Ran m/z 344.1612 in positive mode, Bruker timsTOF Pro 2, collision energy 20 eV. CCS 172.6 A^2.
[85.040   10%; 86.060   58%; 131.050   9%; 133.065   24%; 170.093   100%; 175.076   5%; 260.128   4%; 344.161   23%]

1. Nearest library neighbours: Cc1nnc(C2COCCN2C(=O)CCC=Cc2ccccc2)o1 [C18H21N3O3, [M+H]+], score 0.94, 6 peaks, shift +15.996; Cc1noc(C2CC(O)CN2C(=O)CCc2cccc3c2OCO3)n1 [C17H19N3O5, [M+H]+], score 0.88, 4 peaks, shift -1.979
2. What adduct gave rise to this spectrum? [M+H]+
3. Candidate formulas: C18H21N3O4 (+2.1 ppm), C14H28F2NO2PS (-2.1 ppm), C16H26NO5P (-2.7 ppm), C11H18FN9O3 (+6.6 ppm), C23H21NO2 (-9.6 ppm); 51 CHNOPSFCl formulas within 10 ppm
4. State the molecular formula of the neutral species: C18H21N3O4
5. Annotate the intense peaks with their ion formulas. 170.093 C7H12N3O2+, 133.065 C9H9O+, 86.060 C4H8NO+
6. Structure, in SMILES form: Cc1nnc(C2COCCN2C(=O)CC2CCOc3ccccc32)o1
